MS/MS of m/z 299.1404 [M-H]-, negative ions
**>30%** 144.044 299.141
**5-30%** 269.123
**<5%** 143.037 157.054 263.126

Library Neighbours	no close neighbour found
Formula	C17H20N2O3
Fragments	144.044 C9H6NO-
Smiles	CC1CCN(C(=O)c2c[nH]c(=O)c3ccccc23)CC1CO
Name	4-[3-(hydroxymethyl)-4-methylpiperidine-1-carbonyl]-1,2-dihydroisoquinolin-1-one
Instrument	Bruker timsTOF Pro 2
Collision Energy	20/40/60 eV combined
Ccs	182.3
